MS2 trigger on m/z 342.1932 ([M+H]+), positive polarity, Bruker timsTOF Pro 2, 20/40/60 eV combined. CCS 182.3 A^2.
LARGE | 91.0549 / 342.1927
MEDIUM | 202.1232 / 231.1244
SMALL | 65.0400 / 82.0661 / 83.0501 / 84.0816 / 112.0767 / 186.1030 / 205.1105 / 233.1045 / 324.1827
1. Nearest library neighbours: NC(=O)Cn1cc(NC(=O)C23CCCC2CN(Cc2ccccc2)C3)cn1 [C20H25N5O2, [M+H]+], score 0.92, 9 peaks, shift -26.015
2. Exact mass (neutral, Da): 341.1852
3. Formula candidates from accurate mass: C18H23N5O2 (+2.2 ppm), C12H25F2N5O4 (-4.5 ppm), C16H22F3N5 (+9.4 ppm); 32 CHNOPSFCl formulas within 10 ppm
4. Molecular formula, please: C18H23N5O2
5. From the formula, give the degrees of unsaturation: 10
6. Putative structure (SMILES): CC1CN(Cc2ccccc2)CC1C(=O)Nc1cnn(CC(N)=O)c1
